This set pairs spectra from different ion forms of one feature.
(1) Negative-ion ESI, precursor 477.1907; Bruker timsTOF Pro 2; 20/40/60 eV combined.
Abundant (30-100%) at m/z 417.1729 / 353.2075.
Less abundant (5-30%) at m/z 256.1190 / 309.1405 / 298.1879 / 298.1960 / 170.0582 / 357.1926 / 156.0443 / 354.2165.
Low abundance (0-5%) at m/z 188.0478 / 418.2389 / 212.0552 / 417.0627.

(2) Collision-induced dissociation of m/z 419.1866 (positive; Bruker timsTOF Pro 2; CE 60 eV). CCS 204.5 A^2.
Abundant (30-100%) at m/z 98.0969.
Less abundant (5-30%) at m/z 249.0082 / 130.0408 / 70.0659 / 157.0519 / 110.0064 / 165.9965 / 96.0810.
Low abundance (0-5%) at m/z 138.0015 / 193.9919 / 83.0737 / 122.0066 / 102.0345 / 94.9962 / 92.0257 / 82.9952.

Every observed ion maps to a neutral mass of 418.1768 from 477.1907 as [M+CH3COO]-; 418.1793 from 419.1866 as [M+H]+.
1. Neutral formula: C19H26N6O3S
2. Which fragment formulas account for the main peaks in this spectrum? from the [M+H]+ precursor, 249.0082 C9H5N4O3S+, 157.0519 C8H5N4+, 110.0064 C5H4NS+, 98.0969 C6H12N+, 70.0659 C4H8N+
3. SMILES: C1(N(CC(C)C)C(=O)c2ccc3c(c2)S(=O)(=O)Nc2ncnn2-3)CCN(C)CC1
